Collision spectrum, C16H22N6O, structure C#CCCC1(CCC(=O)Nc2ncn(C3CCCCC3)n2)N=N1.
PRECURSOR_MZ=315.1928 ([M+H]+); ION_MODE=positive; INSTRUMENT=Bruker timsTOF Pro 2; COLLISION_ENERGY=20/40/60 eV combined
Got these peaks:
tall, 30-100%: 85.052 [C2H5N4+], 111.031 [C3H3N4O+], 205.109 [C10H13N4O+]. medium, 5-30%: 77.040 [C6H5+], 91.055 [C7H7+], 93.071 [C7H9+], 95.087 [C7H11+], 121.066 [C8H9O+], 161.083 [C8H9N4+], 163.099 [C8H11N4+], 187.098 [C10H11N4+], 193.109 [C9H13N4O+]. short, 0-5%: 79.056 [C6H7+], 83.087 [C6H11+], 109.052 [C4H5N4+], 123.068 [C5H7N4+], 147.067 [C7H7N4+], 149.083 [C7H9N4+], 177.113 [C9H13N4+], 287.187 [C16H23N4O+].
CCS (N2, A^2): 179.2
